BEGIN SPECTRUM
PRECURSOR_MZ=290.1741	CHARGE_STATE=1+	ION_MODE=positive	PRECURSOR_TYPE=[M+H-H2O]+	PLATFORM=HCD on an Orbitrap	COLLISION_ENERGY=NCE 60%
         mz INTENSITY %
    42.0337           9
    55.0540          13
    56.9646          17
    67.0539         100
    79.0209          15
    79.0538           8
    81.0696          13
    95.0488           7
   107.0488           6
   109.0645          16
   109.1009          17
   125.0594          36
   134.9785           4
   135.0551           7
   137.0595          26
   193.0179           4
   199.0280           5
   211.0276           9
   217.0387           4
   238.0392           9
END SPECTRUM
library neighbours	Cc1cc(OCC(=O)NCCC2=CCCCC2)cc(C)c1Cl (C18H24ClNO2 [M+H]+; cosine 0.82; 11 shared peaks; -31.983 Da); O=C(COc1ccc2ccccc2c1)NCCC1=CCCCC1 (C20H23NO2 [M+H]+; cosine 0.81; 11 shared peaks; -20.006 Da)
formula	C17H25NO4
precursor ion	C17H24NO3+
smiles	C(Oc1cccc(OC)c1)C(=O)NCC(O)C1CCCCC1
